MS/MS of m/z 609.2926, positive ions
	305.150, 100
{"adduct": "[2M+H]+", "neutral_mass": "304.1423", "formula": "C16H20N2O4", "rdbe": "8", "instrument": "Bruker timsTOF Pro 2", "collision_energy": "20 eV", "ccs": "238.3"}
